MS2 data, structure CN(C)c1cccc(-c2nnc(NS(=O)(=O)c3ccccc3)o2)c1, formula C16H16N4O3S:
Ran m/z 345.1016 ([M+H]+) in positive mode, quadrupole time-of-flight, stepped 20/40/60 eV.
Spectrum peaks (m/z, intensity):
Dominant [> 30 %]:
204.1015 345.1025
Intermediate [5–30 %]:
77.0393 120.0812 121.0888 145.0761 148.0757 161.0723 203.0933
Minor [≤ 5 %]:
106.0657 160.0876 189.0777
